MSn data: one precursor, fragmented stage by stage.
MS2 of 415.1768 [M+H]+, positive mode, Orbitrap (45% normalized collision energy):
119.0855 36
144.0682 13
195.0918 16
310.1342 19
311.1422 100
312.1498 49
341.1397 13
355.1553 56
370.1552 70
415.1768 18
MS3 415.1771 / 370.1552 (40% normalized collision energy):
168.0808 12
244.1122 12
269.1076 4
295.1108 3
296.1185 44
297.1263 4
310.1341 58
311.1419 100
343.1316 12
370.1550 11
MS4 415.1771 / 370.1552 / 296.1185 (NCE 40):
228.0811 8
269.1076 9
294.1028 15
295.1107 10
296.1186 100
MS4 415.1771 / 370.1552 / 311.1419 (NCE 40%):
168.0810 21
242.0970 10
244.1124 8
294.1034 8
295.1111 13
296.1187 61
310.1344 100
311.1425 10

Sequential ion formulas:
C24H23N4O3+, minus CH3NO gives C23H20N3O2+, minus C3H6O2 gives C20H14N3+
Suggest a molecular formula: C24H22N4O3. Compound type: Organoheterocyclic compounds > Azoles > Imidazoles. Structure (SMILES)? Cc1cc(C(N)=O)ccc1-n1c(CCC(=O)O)ccc1-c1ccc(-n2ccnc2)cc1.
